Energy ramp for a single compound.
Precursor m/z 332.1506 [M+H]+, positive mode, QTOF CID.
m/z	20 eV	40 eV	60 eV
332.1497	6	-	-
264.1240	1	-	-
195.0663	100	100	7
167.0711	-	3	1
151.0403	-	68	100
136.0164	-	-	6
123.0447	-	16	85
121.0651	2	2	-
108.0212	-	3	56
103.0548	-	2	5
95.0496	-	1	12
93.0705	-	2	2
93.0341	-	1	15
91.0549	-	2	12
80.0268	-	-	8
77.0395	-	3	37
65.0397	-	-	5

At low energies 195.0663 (C10H11O4+) dominates the spectrum; 151.0403 (C8H7O3+) does so at high energies.
Fragmentation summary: 195.0663 C10H11O4+; 151.0403 C8H7O3+; 123.0447 C7H7O2+; 108.0212 C6H4O2+; 95.0496 C6H7O+; 93.0341 C6H5O+; 91.0549 C7H7+; 77.0395 C6H5+. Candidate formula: C18H21NO5. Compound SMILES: c1c(C(=O)N2CCCC2c2ccco2)ccc(OC)c1OCCO. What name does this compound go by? 2-{5-[2-(furan-2-yl)pyrrolidine-1-carbonyl]-2-methoxyphenoxy}ethan-1-ol.
